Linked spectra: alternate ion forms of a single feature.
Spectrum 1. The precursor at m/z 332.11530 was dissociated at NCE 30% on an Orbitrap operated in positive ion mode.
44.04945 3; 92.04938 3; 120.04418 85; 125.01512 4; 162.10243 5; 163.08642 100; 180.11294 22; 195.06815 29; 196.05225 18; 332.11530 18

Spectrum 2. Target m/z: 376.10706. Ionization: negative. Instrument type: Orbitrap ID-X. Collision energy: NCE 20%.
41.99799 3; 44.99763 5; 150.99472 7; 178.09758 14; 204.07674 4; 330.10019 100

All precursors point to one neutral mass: 331.1080 from 332.11530 as [M+H]+; 331.1089 from 376.10706 as [M+HCOO]-.
What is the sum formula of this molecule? C17H18ClN3O2. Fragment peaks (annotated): from the [M+H]+ precursor, 196.05225 C10H11ClNO+, 195.06815 C10H12ClN2+, 180.11294 C9H14N3O+, 163.08642 C9H11N2O+, 120.04418 C7H6NO+. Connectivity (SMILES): Cc1ccc(C(=O)NCCNC(=O)Cc2ccc(Cl)cc2)cn1.
